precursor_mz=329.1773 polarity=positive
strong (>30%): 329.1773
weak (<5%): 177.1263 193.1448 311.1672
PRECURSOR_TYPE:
[M+H]+
Q: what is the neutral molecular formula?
C18H21FN4O
Q: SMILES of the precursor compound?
Cc1cc(N2CCCC2)nc(CNC(=O)Cc2ccc(F)cc2)n1
Which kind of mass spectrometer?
Orbitrap ID-X
Energy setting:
20% (normalized)
